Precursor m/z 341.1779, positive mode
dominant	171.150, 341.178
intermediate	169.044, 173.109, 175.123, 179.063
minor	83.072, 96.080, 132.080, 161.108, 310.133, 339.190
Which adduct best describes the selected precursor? [M+H]+. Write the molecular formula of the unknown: C19H21FN4O. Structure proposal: CN(CC1CCN(C)C1c1cccnc1)c1nc2cc(F)ccc2o1. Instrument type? Bruker timsTOF Pro 2. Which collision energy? 20 eV. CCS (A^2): 179.3.
